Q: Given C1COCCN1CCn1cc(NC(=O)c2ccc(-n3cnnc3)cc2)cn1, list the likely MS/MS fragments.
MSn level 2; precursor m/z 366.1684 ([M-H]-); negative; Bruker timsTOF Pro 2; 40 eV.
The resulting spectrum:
68.0252;2,107.0237;2,108.0205;29,117.0457;6,144.0565;100,198.0537;2,211.0630;2,225.0652;6,252.0768;25,253.0879;8,265.0845;15,366.1700;30
Ion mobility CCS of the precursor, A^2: 202.0
